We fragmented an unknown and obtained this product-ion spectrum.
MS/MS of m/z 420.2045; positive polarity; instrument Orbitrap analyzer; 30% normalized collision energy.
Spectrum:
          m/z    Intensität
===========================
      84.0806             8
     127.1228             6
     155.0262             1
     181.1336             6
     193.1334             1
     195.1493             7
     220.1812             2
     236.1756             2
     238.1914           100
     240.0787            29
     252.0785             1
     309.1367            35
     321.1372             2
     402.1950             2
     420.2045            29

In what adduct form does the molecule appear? [M+H]+
Monoisotopic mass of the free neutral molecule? 419.1976
Which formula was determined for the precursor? C22H31ClN3O3+
Exercise: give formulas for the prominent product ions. 309.1367 C16H22ClN2O2+; 240.0787 C12H15ClNO2+; 238.1914 C13H24N3O+; 195.1493 C11H19N2O+; 84.0806 C5H10N+
Fragment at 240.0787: C12H15ClNO2+
To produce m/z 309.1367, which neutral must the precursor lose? C6H9NO
Elemental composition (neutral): C22H30ClN3O3
What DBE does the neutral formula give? 9
Please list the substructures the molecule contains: amide; lactam; methoxy; tertiary amine; benzene ring; aryl chloride
Name: 3-{4-[2-(3-CHLORO-4-METHOXYPHENYL)ACETYL]-1,4-DIAZEPAN-1-YL}-1-(CYCLOPROPYLMETHYL)PYRROLIDIN-2-ONE
Report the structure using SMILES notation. COc1ccc(CC(=O)N2CCCN(C3CCN(CC4CC4)C3=O)CC2)cc1Cl
